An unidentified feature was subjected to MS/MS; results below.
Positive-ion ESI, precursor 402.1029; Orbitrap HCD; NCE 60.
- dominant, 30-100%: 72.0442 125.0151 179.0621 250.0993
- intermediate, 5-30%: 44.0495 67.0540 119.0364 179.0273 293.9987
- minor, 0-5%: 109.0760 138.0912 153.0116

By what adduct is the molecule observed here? [M+H]+. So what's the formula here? C20H20ClN3O2S. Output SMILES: C(Cn1cnc2ccsc2c1=O)NC(=O)C1(c2ccc(Cl)cc2)CCCC1.
